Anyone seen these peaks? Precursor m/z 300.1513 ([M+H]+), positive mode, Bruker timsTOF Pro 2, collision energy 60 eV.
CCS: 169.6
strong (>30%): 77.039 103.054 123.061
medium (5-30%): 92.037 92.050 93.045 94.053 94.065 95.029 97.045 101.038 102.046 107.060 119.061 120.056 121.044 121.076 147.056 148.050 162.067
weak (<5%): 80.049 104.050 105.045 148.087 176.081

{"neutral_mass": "299.1434", "precursor_ion": "C17H19FN3O+", "fragments": "148.050 C7H6N3O+; 123.061 C8H8F+; 119.061 C7H7N2+; 103.054 C8H7+; 77.039 C6H5+", "diagnostic_ions": "77.039 = phenyl", "formula": "C17H18FN3O", "rdbe": "10", "groups": "amide; benzene ring; pyrimidine; aryl fluoride", "smiles": "Cc1cc(F)ccc1CN(C)C(=O)c1cncnc1C1CC1"}
